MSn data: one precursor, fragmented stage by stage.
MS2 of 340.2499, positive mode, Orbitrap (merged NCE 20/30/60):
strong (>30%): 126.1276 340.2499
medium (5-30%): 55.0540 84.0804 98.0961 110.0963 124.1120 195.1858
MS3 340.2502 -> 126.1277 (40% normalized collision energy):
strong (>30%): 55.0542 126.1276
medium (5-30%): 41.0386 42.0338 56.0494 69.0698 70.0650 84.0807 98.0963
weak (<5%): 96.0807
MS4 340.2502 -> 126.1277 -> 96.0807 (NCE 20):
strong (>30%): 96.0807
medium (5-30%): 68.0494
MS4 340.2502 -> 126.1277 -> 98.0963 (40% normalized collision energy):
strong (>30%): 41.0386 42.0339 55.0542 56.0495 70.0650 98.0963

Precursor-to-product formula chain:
C20H30N5+ -(C12H14N4)-> C8H16N+ -(C2H6)-> C6H10N+
C20H30N5+ -(C12H14N4)-> C8H16N+ -(C2H4)-> C6H12N+
1. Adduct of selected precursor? [M+H]+
2. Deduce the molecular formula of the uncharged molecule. C20H29N5
3. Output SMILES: CCCN1CCC(N2CCCC2c2nc(-c3ccccc3)n[nH]2)CC1
4. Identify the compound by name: 4-[2-(5-PHENYL-4H-1,2,4-TRIAZOL-3-YL)PYRROLIDIN-1-YL]-1-PROPYLPIPERIDINE
